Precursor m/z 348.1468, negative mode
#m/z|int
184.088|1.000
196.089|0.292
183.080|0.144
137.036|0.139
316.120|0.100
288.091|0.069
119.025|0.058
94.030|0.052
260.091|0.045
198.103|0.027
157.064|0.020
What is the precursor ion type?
[M-H]-
Predicted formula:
C19H19N5O2
Which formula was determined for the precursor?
C19H18N5O2-
Peak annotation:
316.120 C18H14N5O-; 288.091 C16H10N5O-; 196.089 C12H10N3-; 184.088 C11H10N3-; 137.036 C6H5N2O2-
Degrees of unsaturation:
13
Key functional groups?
amide; methoxy; benzene ring; pyridine; pyrrolidine
SMILES:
COc1ncccc1C(=O)N1CCCC1c1nc(-c2ccccc2)n[nH]1
Instrument:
Bruker timsTOF Pro 2
Energy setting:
40 eV
Collision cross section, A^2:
185.4
